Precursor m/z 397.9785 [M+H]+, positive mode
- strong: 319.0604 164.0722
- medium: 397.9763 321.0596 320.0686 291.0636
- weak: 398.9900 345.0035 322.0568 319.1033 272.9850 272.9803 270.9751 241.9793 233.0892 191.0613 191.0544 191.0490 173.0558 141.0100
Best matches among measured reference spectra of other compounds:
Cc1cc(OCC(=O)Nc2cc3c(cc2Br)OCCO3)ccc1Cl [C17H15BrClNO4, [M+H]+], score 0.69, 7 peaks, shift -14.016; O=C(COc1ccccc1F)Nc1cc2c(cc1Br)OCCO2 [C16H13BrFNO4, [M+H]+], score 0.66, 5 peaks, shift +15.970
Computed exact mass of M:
396.9716
Provide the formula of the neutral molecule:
C16H13BrClNO4
Neutral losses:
Br (a bromine radical) to 319.0604
Groups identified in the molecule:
amide, benzene ring, aryl chloride, aryl bromide
Which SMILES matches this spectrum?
O=C(COc1ccc(Cl)cc1)Nc1cc2c(cc1Br)OCCO2
Identified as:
N-(7-bromo-2,3-dihydro-1,4-benzodioxin-6-yl)-2-(4-chlorophenoxy)acetamide
MS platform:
Bruker timsTOF Pro 2
Energy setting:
20 eV
Collision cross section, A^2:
184.2
